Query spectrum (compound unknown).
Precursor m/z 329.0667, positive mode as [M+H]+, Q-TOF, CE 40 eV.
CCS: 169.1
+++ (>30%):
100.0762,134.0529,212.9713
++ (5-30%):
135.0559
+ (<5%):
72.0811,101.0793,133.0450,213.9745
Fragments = 212.9713 C9H7BrF+; 134.0529 C9H7F+; 133.0450 C9H6F+; 100.0762 C5H10NO+; 72.0811 C4H10N+
Formula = C14H18BrFN2O
Groups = amide; secondary amine; benzene ring; aryl fluoride; aryl bromide
Smiles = CC(C)(CNC1CCc2c(F)cc(Br)cc21)C(N)=O
